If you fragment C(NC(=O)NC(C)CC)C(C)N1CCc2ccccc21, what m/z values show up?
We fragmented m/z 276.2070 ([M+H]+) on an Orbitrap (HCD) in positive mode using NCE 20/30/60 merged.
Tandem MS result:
41.0385 27 C3H5+
57.0697 47 C4H9+
58.0650 811 C3H8N+
101.0709 128 C4H9N2O+
118.0650 61 C8H8N+
119.0729 118 C8H9N+
120.0807 61 C8H10N+
145.0886 75 C10H11N+
146.0965 71 C10H12N+
157.1336 999 C8H17N2O+
160.1122 299 C11H14N+
177.1388 369 C11H17N2+
203.1181 414 C12H15N2O+
276.2076 110 C16H26N3O+
